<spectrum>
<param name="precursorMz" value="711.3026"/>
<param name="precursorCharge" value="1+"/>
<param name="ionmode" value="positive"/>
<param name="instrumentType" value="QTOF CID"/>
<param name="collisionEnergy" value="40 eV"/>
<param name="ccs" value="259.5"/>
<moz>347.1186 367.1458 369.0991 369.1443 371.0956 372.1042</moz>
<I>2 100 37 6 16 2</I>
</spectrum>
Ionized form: [2M+Na]+. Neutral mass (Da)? 344.1558. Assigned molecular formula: C19H24N2O2S. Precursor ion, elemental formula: C38H48N4NaO4S2+.
